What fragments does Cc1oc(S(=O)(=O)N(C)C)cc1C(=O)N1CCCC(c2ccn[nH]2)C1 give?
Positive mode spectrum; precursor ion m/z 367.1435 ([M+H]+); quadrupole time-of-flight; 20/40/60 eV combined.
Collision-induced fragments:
Intense (above 30% of base peak): [367.144; 216.033]
Moderate (5-30%): [258.125; 178.098; 124.077; 96.082; 82.066]
Faint (below 5%): [230.129; 161.072; 152.119; 152.071; 150.103; 109.029]
